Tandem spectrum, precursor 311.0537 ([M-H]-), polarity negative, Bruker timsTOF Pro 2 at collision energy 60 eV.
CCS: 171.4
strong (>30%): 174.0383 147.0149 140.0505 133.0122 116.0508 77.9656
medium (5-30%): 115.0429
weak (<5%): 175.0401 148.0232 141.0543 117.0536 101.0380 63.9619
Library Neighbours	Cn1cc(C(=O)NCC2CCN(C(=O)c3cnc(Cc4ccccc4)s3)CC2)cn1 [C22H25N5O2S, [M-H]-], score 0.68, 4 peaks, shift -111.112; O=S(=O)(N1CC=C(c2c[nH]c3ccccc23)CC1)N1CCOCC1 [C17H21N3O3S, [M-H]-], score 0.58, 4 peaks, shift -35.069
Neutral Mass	312.0602
Formula	C13H16N2O3S2
Fragments	174.0383 C10H8NS-, 77.9656 NO2S-
Rdbe	7
Smiles	Cc1nc(S(=O)(=O)NCC(C)O)c(-c2ccccc2)s1
